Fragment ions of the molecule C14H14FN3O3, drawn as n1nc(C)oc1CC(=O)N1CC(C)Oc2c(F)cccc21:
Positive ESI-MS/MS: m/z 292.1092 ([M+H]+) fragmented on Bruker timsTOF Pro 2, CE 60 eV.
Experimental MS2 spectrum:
(83.029 37%) C5H4F+
(98.041 17%) C5H5FN+
(111.025 30%) C6H4FO+
(124.020 33%) C6H3FNO+
(126.036 17%) C6H5FNO+
(138.035 100%) C7H5FNO+
(151.043 20%) C8H6FNO+
